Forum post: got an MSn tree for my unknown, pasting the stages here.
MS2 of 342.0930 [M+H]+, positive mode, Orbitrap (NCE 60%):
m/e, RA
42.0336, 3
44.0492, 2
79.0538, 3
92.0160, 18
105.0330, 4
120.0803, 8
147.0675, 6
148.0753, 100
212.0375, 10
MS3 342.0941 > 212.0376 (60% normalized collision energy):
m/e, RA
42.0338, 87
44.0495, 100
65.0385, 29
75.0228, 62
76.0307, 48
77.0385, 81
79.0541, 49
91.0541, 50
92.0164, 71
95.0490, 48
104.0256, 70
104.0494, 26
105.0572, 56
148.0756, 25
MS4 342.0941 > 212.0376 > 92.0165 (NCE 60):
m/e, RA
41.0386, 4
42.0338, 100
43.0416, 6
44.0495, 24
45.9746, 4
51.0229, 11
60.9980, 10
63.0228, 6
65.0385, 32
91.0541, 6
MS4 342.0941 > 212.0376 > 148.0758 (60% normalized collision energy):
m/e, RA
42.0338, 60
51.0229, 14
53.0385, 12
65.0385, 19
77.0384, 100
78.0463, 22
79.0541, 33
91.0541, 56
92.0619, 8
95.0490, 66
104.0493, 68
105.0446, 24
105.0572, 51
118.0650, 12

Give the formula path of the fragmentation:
C14H20N3O3S2+ -(C5H10N2S)-> C9H10NO3S+ -(C7H4O2)-> C2H6NOS+
C14H20N3O3S2+ -(C5H10N2S)-> C9H10NO3S+ -(O2S)-> C9H10NO+
Best-fit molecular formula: C14H19N3O3S2
Structure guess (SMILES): c1cc(C(=O)N2CCN=C2SCC)ccc1S(=O)(=O)N(C)C
